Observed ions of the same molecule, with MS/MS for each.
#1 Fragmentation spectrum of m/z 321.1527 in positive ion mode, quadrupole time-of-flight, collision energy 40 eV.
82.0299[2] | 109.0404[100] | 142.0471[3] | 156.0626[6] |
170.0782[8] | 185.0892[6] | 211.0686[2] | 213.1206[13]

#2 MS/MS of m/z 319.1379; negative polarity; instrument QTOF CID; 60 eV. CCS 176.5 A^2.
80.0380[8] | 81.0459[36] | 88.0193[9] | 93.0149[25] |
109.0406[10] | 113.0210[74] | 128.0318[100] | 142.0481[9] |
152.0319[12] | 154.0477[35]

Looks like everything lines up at 320.1454 from 321.1527 as [M+H]+, 320.1452 from 319.1379 as [M-H]- neutral.
{"formula": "C16H18F2N4O", "fragments": "from the [M+H]+ precursor, 213.1206 C11H15F2N2+, 185.0892 C9H11F2N2+, 170.0782 C9H10F2N+, 156.0626 C8H8F2N+, 109.0404 C5H5N2O+", "smiles": "Cc1[nH]ncc1C(=O)N1CCCN(c2ccc(F)c(F)c2)CC1"}
